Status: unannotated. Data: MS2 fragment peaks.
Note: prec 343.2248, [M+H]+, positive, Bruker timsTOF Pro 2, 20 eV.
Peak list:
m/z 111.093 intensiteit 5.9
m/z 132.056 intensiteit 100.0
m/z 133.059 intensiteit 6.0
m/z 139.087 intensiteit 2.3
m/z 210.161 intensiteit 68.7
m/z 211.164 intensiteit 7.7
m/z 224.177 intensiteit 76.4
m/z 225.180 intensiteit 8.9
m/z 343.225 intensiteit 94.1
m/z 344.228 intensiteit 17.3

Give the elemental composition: C18H26N6O. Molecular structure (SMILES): O=C(CN1CCCN(Cc2cnc3cnccn23)CC1)N1CCCC1. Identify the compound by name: 2-[4-({imidazo[1,2-a]pyrazin-3-yl}methyl)-1,4-diazepan-1-yl]-1-(pyrrolidin-1-yl)ethan-1-one.
